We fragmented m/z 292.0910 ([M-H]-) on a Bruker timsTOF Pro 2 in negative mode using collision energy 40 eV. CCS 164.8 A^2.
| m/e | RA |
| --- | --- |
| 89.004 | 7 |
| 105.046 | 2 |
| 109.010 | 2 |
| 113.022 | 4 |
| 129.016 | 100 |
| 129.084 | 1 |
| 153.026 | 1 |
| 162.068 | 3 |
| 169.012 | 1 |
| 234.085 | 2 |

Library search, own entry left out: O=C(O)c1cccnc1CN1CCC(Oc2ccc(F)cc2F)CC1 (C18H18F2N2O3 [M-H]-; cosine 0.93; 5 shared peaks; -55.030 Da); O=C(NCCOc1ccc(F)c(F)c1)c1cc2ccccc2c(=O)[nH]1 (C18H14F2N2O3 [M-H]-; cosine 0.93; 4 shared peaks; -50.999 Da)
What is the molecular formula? C14H13F2N3O2
For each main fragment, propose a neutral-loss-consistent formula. 129.016 C6H3F2O-; 113.022 C6H3F2-
2D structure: O=C(COc1ccc(F)c(F)c1)Nc1n[nH]cc1C1CC1
